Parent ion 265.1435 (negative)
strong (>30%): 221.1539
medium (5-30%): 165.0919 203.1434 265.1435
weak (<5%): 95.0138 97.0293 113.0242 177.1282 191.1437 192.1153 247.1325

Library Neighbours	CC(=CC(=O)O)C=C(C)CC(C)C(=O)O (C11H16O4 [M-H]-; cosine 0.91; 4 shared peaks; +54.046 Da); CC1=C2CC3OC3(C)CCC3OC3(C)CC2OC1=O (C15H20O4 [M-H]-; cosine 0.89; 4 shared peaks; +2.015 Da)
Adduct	[M-H]-
Formula	C15H22O4
Class	Terpene lactones
Np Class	Terpenoids; Sesquiterpenoids
Smiles	CC1(C)CC2C(O)C3=C(CC(C)(O)C2C1)C(=O)OC3
Name	5,9-dihydroxy-5,7,7-trimethyl-4,5a,6,8,8a,9-hexahydro-1H-azuleno[5,6-c]furan-3-one
Main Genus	Lactarius
Instrument	Orbitrap ID-X, MSn scans merged into one pseudo-MS2
Collision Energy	NCE 20/30/40/60 merged
